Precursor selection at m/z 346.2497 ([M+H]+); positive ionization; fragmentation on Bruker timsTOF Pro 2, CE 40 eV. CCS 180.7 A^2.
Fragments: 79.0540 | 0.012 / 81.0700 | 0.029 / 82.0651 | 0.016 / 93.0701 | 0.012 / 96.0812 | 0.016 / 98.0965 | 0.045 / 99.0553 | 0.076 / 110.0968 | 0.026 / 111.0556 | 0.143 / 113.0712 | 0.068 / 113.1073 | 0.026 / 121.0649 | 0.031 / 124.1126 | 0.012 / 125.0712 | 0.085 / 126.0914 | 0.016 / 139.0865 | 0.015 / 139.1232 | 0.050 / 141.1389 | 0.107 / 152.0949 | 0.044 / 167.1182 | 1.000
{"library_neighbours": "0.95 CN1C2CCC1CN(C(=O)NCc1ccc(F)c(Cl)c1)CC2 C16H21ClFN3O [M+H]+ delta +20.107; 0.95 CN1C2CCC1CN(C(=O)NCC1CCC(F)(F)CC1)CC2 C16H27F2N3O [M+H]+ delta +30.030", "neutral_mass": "345.2416", "candidate_formulas": "C20H31N3O2 (+2.3 ppm), C17H32F5N (-8.9 ppm), C18H30F3N3 (+9.4 ppm); 14 CHNOPSFCl formulas within 10 ppm", "formula": "C20H31N3O2", "precursor_ion": "C20H32N3O2+", "groups": "tertiary amine, urea, benzene ring, pyrrolidine", "smiles": "CC(C)Oc1ccc(CCNC(=O)N2CCC3CCC(C2)N3C)cc1", "name": "9-methyl-N-{2-[4-(propan-2-yloxy)phenyl]ethyl}-3,9-diazabicyclo[4.2.1]nonane-3-carboxamide"}
